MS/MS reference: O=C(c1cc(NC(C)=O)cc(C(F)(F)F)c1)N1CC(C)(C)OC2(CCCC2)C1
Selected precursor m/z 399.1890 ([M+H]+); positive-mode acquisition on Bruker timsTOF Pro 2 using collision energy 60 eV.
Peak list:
strong (>30%): 160.0372 [C7H5F3N+] 202.0478 [C9H7F3NO+] 230.0427 [C10H7F3NO2+]
medium (5-30%): 79.0550 81.0706 [C6H9+] 133.0265 140.0312 174.0528 [C8H7F3N+] 188.0322 [C8H5F3NO+] 189.0197
weak (<5%): 77.0392 127.0361 154.0467 [C8H6F2N+] 161.0207 178.0475 182.0413 [C9H6F2NO+]
CCS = 195.3
